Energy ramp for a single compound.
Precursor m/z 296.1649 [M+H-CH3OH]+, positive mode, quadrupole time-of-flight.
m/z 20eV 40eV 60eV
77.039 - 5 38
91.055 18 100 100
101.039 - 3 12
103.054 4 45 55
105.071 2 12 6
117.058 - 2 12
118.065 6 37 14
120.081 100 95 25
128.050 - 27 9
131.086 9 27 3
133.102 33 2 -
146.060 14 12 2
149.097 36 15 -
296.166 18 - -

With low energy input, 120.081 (C8H10N+) is the prominent product ion; with high energy input, 91.055 (C7H7+) is.
1. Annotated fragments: 149.097 C10H13O+, 146.060 C9H8NO+, 133.102 C10H13+, 131.086 C10H11+, 128.050 C9H6N+, 120.081 C8H10N+, 118.065 C8H8N+, 117.058 C8H7N+
2. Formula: C20H25NO3
3. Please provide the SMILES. COC(CNC(=O)C(C)(O)C(C)c1ccccc1)c1ccccc1
4. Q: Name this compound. 2-hydroxy-N-(2-methoxy-2-phenylethyl)-2-methyl-3-phenylbutanamide
